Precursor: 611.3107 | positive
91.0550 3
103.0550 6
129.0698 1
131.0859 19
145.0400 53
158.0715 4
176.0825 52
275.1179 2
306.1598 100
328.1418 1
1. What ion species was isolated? [2M+H]+
2. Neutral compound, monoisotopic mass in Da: 305.1528
3. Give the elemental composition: C19H19N3O
4. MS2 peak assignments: 306.1598 C19H20N3O+, 176.0825 C9H10N3O+, 145.0400 C8H5N2O+, 131.0859 C10H11+, 103.0550 C8H7+
5. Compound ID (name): N-methyl-N-[(1-phenylcyclopropyl)methyl]-1H-indazole-7-carboxamide
6. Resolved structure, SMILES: CN(CC1(c2ccccc2)CC1)C(=O)c1cccc2cn[nH]c12
7. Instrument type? Bruker timsTOF Pro 2
8. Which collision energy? stepped 20/40/60 eV
9. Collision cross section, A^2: 234.4
